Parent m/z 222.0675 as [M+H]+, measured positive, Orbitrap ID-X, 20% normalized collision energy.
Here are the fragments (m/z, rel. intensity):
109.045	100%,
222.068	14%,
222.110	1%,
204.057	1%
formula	C10H8FN3O2
smiles	O=C(O)c1cn(Cc2cccc(F)c2)nn1
name	1-(3-fluorobenzyl)-1H-1,2,3-triazole-4-carboxylic acid
